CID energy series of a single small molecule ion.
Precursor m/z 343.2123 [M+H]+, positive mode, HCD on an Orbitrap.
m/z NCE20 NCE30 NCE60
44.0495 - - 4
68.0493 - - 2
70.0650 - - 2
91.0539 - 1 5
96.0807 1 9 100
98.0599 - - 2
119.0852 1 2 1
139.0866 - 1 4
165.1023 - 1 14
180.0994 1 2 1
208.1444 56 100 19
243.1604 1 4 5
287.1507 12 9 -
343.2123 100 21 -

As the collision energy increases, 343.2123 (C19H27N4O2+) gives way to 96.0807 (C6H10N+) as the dominant ion.
Q: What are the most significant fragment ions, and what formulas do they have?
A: 287.1507 C15H19N4O2+, 208.1444 C11H18N3O+, 165.1023 C9H13N2O+, 96.0807 C6H10N+
Q: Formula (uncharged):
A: C19H26N4O2
Q: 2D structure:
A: c1(CNC(=O)CN2CCC(c3nnc(C(C)C)o3)CC2)ccccc1
